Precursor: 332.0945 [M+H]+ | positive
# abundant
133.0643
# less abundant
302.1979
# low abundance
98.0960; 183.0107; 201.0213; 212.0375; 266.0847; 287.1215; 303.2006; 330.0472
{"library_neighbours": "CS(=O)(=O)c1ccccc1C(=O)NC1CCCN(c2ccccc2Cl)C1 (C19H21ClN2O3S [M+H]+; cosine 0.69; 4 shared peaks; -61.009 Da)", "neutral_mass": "331.0878", "formula": "C17H17NO4S", "fragments": "133.0643 C9H9O+", "groups": "amide, sulfonamide, benzene ring", "smiles": "O=C(CC1OCCc2ccccc21)NS(=O)(=O)c1ccccc1", "instrument": "Orbitrap ID-X", "collision_energy": "15% (normalized)"}
